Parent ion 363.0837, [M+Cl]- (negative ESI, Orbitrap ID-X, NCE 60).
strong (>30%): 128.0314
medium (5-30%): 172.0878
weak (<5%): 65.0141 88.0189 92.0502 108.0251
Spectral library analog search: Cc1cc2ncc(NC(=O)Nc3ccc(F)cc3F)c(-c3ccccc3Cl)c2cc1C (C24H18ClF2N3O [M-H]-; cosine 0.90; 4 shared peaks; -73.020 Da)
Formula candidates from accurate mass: C12H26ClN2O2PS (+0.6 ppm), C14H15F3N4O2 (-1.3 ppm), C17H14F2N4O (+2.2 ppm), C9H18F2N6O3S (+4.2 ppm); 31 CHNOPSFCl formulas within 5 ppm
Q: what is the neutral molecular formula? C17H14F2N4O
Fragment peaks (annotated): 172.0878 C10H10N3-; 128.0314 C6H4F2N-; 88.0189 C6H2N-
Which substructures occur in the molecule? urea, benzene ring, pyrazole, aryl fluoride
Elucidated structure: Cc1cc(NC(=O)Nc2ccc(F)c(F)c2)n(-c2ccccc2)n1
